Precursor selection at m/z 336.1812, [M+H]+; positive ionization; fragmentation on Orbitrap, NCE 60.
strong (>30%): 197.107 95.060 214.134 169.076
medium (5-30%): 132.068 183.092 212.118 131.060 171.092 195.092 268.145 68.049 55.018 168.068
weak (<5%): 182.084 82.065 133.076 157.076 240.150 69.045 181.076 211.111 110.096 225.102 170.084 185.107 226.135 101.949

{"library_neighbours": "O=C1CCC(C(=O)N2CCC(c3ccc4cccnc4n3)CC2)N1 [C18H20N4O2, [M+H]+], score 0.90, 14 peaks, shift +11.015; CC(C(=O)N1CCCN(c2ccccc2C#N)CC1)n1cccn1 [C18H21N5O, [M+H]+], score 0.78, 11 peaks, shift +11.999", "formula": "C19H21N5O", "fragments": "214.134 C13H16N3+; 197.107 C13H13N2+; 183.092 C12H11N2+; 169.076 C11H9N2+; 95.060 C5H7N2+", "smiles": "CC(C(=O)N1CCC(c2ccc3cccnc3n2)CC1)n1cccn1", "name": "1-[4-(1,8-naphthyridin-2-yl)piperidin-1-yl]-2-(1H-pyrazol-1-yl)propan-1-one"}
